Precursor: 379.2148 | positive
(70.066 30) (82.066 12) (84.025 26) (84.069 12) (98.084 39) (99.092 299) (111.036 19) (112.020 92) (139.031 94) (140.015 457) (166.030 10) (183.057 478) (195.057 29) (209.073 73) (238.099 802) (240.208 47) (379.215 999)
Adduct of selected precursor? [M+H]+. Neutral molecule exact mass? 378.2067. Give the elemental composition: C19H27FN4O3. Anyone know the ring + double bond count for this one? 8. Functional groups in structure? amide; tertiary amine; pyridine; piperazine; aryl fluoride. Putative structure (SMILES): CC1CCC(NC(=O)CN2CCN(C(=O)c3cc(F)c[nH]c3=O)CC2)CC1. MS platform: Bruker timsTOF Pro 2. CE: stepped 20/40/60 eV. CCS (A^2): 200.3.
